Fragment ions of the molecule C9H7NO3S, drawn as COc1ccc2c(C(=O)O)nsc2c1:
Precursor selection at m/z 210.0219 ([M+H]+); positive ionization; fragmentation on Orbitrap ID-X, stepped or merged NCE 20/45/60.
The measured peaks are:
210.0220 (100), 120.0444 (26), 148.9929 (21), 120.9983 (21), 182.0268 (19), 164.0161 (10), 65.0386 (7), 159.0065 (7)
